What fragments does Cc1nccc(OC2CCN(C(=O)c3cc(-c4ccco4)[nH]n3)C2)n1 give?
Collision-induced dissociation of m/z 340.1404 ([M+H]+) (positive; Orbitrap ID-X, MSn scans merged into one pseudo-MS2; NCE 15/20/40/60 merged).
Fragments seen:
|| ProductMz || height || ion ||
|| 179.0450 || 100 ||  ||
|| 230.0923 || 85 || C12H12N3O2+ ||
|| 161.0344 || 73 || C8H5N2O2+ ||
|| 51.0229 || 48 || C4H3+ ||
|| 106.0286 || 39 || C6H4NO+ ||
|| 105.0333 || 37 ||  ||
|| 77.0384 || 34 ||  ||
|| 70.0649 || 31 || C4H8N+ ||
